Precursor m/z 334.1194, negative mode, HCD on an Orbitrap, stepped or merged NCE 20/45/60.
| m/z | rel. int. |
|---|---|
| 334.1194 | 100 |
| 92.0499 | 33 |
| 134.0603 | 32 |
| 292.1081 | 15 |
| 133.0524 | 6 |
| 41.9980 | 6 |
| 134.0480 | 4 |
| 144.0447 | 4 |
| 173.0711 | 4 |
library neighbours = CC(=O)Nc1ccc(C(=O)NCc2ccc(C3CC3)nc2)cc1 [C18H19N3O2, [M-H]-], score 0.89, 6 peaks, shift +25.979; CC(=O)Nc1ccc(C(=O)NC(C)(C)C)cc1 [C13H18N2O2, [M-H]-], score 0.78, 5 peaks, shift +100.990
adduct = [M-H]-
formula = C19H17N3O3
fragments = 292.1081 C17H14N3O2-; 134.0603 C8H8NO-; 92.0499 C6H6N-
diagnostic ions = 41.9980 = cyanate
groups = amide, benzene ring, pyridine, furan
smiles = CC(=O)Nc1ccc(C(=O)NCc2cncc(-c3ccco3)c2)cc1
